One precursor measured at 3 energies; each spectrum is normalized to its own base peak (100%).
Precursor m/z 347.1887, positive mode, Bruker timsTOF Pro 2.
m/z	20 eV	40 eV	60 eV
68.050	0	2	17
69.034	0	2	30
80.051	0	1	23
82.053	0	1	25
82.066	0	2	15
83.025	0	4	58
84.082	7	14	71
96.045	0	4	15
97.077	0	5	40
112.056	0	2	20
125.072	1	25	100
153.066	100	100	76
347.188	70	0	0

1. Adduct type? [M+H]+
2. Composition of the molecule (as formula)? C18H23FN4O2
3. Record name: 1-{4-[(4-fluorophenyl)amino]piperidin-1-yl}-4-(3-methyl-1,2,4-oxadiazol-5-yl)butan-1-one
4. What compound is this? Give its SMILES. Cc1noc(CCCC(=O)N2CCC(Nc3ccc(F)cc3)CC2)n1
